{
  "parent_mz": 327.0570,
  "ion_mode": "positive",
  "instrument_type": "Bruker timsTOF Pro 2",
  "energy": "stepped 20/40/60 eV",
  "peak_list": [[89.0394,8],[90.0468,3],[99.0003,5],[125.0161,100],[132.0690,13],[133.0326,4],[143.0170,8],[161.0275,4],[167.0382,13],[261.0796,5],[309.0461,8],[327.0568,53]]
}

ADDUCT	[M+H]+
NEUTRAL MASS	326.0492
PRECURSOR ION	C14H16ClN2O3S+
FRAGMENTS	309.0461 C14H14ClN2O2S+, 261.0796 C14H14ClN2O+, 167.0382 C8H8ClN2+, 133.0326 C5H9O2S+, 132.0690 C8H8N2+, 89.0394 C7H5+
FORMULA	C14H15ClN2O3S
RDBE	8
SMILES	O=S1(=O)CCCC(c2nc(Cc3ccccc3Cl)no2)C1
